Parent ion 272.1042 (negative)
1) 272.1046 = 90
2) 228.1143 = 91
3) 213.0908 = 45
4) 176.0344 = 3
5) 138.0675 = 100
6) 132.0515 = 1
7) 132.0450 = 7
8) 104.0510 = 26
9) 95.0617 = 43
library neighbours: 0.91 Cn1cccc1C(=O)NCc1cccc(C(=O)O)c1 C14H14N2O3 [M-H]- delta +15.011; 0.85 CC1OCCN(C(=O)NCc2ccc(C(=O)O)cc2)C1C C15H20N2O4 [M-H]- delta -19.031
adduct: [M-H]-
neutral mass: 273.1113
formula: C14H15N3O3
fragments: 228.1143 C13H14N3O-; 138.0675 C6H8N3O-; 132.0450 C8H6NO-; 104.0510 C7H6N-; 95.0617 C5H7N2-
neutral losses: CO2 (carbon dioxide) to 228.1143
smiles: Cc1cc(C(=O)NCc2cccc(C(=O)O)c2)n(C)n1
name: 3-{[(1,3-dimethyl-1H-pyrazol-5-yl)formamido]methyl}benzoic acid
instrument: Bruker timsTOF Pro 2
collision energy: 20/40 eV combined
ccs: 177.0
